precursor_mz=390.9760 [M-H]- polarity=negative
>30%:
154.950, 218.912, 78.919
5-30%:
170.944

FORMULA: C16H13BrN2O3S
PRECURSOR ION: C16H12BrN2O3S-
FRAGMENTS: 218.912 C6H4BrO2S-; 154.950 C6H4Br-; 78.919 Br-
DIAGNOSTIC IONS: 78.919 = bromide
SMILES: Cc1noc(-c2ccccc2)c1NS(=O)(=O)c1ccc(Br)cc1
NAME: 4-bromo-N-(3-methyl-5-phenyl-1,2-oxazol-4-yl)benzene-1-sulfonamide
INSTRUMENT: Bruker timsTOF Pro 2
COLLISION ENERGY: 40 eV
CCS: 171.8
